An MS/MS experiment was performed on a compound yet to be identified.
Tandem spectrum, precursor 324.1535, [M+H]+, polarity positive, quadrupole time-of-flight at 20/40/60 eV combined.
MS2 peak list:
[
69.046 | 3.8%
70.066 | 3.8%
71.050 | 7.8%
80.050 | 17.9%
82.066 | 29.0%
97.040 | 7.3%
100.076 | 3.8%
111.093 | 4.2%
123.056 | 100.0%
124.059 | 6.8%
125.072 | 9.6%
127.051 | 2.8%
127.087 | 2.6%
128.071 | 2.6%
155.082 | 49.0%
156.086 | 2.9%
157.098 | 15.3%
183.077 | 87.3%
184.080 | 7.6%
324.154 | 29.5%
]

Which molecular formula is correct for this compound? C13H20F3N3O3. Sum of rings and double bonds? 4. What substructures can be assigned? lactam; urea; piperidine; morpholine; trifluoromethyl. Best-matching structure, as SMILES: CC(C)C(NC(=O)N1CCC2OCC(=O)NC2C1)C(F)(F)F.
